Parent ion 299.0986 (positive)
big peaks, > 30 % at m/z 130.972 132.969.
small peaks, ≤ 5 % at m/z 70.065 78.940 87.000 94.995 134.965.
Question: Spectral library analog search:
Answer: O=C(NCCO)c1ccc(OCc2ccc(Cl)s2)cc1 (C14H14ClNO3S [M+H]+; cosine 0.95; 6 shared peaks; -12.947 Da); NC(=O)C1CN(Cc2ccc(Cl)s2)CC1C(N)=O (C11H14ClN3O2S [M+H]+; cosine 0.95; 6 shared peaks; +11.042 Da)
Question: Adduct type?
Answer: [M+H]+
Question: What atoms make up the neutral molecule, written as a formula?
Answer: C14H19ClN2OS
Question: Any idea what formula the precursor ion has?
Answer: C14H20ClN2OS+
Question: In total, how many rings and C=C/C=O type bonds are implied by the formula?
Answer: 6
Question: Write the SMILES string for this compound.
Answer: C=CCN(Cc1ccc(Cl)s1)C(=O)CC1(N)CCC1
Question: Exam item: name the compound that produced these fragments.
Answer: 2-(1-aminocyclobutyl)-N-[(5-chlorothiophen-2-yl)methyl]-N-(prop-2-en-1-yl)acetamide
Question: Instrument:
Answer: Bruker timsTOF Pro 2
Question: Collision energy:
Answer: 40 eV
Question: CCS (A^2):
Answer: 170.3
